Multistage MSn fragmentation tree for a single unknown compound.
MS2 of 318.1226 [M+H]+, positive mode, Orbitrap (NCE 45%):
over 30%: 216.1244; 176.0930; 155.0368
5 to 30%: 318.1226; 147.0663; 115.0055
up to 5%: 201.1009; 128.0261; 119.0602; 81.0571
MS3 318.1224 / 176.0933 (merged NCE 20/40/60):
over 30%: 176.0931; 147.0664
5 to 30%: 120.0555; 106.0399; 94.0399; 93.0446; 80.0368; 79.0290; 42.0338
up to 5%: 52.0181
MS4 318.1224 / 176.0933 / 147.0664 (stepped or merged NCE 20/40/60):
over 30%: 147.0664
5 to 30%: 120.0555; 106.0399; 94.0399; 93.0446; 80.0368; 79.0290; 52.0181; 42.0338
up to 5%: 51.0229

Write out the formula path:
C14H17ClN7+, minus C6H7ClN2 gives C8H10N5+, minus CH3N gives C7H7N4+
Anyone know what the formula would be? C14H16ClN7
Propose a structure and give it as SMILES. Cc1nc(N2CC(Cn3cc(Cl)cn3)C2)c2cnn(C)c2n1
